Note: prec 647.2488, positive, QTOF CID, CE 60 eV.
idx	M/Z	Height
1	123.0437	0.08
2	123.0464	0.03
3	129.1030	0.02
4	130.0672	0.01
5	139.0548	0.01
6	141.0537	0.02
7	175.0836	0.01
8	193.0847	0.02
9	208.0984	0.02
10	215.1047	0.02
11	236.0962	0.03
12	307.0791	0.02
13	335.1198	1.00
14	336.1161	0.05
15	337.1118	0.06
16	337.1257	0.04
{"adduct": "[2M+Na]+", "neutral_mass": "312.1296", "formula": "C18H20N2OS", "fragments": "335.1198 C18H20N2NaOS+", "smiles": "c12ccccc1c(CC(=O)NC(c1cccs1)C(C)C)c[nH]2"}
